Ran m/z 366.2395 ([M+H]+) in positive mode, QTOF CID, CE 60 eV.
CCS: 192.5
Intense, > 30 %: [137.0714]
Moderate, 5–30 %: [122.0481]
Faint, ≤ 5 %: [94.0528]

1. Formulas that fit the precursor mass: C19H31N3O4 (+2.1 ppm), C17H36FN3S2 (-3.4 ppm), C16H33ClFN5O (-9.7 ppm); 27 CHNOPSFCl formulas within 10 ppm
2. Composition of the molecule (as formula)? C19H31N3O4
3. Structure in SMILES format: CC(C)c1cc(C(=O)N(CCC(=O)O)C2CCOCC2)nn1C(C)(C)C
4. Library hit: 3-{1-[1-tert-butyl-5-(propan-2-yl)-1H-pyrazol-3-yl]-N-(oxan-4-yl)formamido}propanoic acid
